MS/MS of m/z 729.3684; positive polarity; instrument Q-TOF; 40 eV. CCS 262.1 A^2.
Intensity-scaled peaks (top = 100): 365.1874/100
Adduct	[2M+H]+
Neutral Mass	364.1821
Formula	C19H28N2O3S
Precursor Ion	C38H57N4O6S2+
